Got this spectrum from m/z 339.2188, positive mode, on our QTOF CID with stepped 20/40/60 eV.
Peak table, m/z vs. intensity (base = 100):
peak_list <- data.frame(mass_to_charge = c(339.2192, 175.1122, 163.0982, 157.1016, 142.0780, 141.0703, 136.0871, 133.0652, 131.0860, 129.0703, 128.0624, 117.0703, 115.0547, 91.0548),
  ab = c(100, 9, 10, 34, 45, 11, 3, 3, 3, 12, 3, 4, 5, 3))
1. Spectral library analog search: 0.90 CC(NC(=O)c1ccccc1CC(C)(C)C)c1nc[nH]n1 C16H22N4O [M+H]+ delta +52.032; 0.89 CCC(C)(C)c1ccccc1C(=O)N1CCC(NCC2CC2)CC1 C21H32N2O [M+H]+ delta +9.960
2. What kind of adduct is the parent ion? [M+H]+
3. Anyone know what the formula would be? C20H26N4O
4. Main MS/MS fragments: 163.0982 C8H11N4+; 157.1016 C12H13+; 142.0780 C11H10+; 141.0703 C11H9+; 129.0703 C10H9+
5. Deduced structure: CCC(C)(C)c1ccccc1C(=O)N1CCn2c(nnc2C2CC2)C1
